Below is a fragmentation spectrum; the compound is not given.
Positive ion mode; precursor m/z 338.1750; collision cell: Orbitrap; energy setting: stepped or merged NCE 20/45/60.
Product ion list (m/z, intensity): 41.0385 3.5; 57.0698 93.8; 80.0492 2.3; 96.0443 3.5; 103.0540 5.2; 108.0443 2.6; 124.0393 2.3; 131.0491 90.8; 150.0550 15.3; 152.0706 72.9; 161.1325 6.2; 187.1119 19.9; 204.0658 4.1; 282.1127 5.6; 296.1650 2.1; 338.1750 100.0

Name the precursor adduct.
[M+H]+
Provide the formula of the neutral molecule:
C21H23NO3
What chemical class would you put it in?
Cinnamic acids and derivatives / Cinnamic acid amides
Enter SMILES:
CC(C)(C)c1ccc(C=CC(=O)Nc2ccc3c(c2)OCCO3)cc1
